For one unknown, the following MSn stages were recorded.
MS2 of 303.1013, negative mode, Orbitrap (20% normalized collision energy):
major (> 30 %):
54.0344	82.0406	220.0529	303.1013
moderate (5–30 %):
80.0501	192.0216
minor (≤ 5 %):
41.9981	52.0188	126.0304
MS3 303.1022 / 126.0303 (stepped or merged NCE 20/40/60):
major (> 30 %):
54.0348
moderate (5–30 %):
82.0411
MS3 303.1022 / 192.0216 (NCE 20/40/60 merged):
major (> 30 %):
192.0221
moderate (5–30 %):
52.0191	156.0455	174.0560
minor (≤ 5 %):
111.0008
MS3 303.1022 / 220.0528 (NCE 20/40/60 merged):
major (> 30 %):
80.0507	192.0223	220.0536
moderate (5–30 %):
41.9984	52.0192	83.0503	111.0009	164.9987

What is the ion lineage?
C15H16ClN4O-, minus C5H9N3 gives C10H7ClNO-
C15H16ClN4O-, minus C3H5N3 gives C12H11ClNO-
ADDUCT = [M-H]-
FORMULA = C15H17ClN4O
SMILES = c1cc(C(NC(=O)c2cnnn2C)C2CCC2)ccc1Cl
